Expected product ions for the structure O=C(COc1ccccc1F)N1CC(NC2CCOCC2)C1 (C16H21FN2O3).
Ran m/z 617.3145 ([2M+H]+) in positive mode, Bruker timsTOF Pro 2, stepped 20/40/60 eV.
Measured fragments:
96.0810 (99, C6H10N+), 140.1074 (485, C8H14NO+), 225.1036 (94, C11H14FN2O2+), 281.1295 (22, C14H18FN2O3+), 309.1613 (999, C16H22FN2O3+)
